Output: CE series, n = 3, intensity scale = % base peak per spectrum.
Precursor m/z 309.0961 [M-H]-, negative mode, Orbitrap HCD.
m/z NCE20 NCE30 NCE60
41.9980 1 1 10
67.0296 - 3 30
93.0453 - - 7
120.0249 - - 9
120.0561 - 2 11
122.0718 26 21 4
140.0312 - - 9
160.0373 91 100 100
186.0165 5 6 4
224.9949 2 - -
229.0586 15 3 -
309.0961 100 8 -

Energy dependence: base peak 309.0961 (C14H12F3N4O-) at low CE -> 160.0373 (C7H5F3N-) at high CE.
fragments	160.0373 C7H5F3N-, 122.0718 C6H8N3-, 120.0561 C6H6N3-, 67.0296 C3H3N2-, 41.9980 CNO-
formula	C14H13F3N4O
smiles	O=C(Nc1ccccc1C(F)(F)F)N1CCn2cncc2C1
